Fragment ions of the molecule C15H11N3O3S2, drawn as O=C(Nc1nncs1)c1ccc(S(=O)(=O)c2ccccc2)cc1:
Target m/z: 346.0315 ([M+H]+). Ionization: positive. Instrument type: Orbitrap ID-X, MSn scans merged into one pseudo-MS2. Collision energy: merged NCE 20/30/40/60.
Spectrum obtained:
{"mass": [51.023,53.039,77.038,95.049,97.011,125.005,245.027,346.031],
 "i": [0.099,0.122,0.107,0.074,0.650,1.000,0.868,0.149]}
